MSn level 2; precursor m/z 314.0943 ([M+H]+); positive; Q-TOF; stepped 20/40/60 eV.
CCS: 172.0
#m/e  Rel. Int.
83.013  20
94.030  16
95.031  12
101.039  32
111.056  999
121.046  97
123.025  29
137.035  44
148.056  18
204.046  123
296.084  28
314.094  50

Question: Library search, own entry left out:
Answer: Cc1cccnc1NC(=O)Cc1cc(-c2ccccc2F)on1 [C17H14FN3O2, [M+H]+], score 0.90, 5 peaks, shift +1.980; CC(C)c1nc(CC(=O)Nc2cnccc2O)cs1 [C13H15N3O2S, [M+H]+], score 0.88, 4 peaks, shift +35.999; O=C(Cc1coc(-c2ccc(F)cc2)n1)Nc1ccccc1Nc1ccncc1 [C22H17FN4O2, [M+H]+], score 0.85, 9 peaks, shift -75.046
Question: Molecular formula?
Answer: C16H12FN3O3
Question: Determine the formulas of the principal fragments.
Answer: 204.046 C11H7FNO2+
Question: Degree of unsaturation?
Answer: 12
Question: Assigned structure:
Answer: O=C(Cc1coc(-c2ccc(F)cc2)n1)Nc1cnccc1O
